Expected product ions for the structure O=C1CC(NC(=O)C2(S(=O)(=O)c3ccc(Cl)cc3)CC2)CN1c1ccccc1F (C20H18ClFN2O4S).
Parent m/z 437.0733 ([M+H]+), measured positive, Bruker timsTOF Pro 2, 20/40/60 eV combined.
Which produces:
111.000 / 0.021
122.041 / 0.109 = C7H5FN+
130.066 / 0.025
135.048 / 0.037
138.995 / 0.066
150.072 / 0.119 = C9H9FN+
178.067 / 1.000 = C10H9FNO+
437.074 / 0.151 = C20H19ClFN2O4S+
